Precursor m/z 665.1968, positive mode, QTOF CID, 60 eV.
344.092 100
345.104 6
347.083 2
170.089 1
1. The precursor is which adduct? [2M+Na]+
2. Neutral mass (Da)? 321.1035
3. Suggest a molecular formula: C16H19NO4S
